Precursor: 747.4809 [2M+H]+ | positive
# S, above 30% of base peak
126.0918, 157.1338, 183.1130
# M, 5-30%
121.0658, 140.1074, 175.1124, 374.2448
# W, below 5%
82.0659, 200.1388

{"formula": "C21H31N3O3", "smiles": "CNC(=O)CC1CCN(C(=O)NCC2(c3ccccc3OC)CCC2)CC1", "instrument": "Bruker timsTOF Pro 2", "collision_energy": "60 eV", "ccs": "269.8"}
